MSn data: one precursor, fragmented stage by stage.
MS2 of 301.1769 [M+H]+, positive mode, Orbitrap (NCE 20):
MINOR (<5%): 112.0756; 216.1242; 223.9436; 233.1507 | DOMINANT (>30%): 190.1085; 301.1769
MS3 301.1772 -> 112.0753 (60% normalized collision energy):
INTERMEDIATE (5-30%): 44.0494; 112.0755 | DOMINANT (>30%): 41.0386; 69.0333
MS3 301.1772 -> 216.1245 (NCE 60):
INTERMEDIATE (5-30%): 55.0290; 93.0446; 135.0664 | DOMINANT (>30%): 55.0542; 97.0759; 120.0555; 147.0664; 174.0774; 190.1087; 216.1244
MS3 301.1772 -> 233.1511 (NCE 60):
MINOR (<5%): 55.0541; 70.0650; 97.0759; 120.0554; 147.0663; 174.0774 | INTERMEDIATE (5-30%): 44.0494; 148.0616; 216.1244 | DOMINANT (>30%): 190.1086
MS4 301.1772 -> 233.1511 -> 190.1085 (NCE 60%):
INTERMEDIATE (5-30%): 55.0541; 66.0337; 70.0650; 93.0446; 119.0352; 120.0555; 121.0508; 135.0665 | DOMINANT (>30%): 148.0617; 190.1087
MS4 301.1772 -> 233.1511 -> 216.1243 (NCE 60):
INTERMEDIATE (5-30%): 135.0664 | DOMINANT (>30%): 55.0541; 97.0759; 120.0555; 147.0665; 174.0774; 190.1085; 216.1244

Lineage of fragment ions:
C15H21N6O+ -(C9H11N5)-> C6H10NO+
C15H21N6O+ -(C4H7NO)-> C11H14N5+
C15H21N6O+ -(C4H4O)-> C11H17N6+ -(C2H5N)-> C9H12N5+
C15H21N6O+ -(C4H4O)-> C11H17N6+ -(H3N)-> C11H14N5+
FORMULA	C15H20N6O
SMILES	O=C(NCCn1ncc2c(N3CCCC3)ncnc21)C1CC1
